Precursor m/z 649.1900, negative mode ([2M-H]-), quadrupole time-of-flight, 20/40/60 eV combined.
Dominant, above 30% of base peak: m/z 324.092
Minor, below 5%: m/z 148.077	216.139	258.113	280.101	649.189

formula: C15H19NO5S
smiles: O=C(CCc1ccc(C(=O)O)cc1)NCC1CCS(=O)(=O)C1
